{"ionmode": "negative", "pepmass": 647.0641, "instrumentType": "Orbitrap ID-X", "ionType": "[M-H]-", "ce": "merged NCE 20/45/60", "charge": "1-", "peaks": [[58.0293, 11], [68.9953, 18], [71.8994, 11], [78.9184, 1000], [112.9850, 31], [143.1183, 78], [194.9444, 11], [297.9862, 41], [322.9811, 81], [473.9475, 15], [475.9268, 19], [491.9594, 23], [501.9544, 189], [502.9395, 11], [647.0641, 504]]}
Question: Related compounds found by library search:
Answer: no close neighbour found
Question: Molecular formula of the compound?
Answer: C31H30Br2N4O2
Question: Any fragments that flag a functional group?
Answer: 78.9184 = bromide
Question: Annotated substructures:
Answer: amide, tertiary amine, benzene ring, pyridine, aryl bromide
Question: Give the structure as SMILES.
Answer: CCN(CC)CCC(=O)N1N=C(c2c(-c3ccccc3)c3cc(Br)ccc3[nH]c2=O)CC1c1ccc(Br)cc1
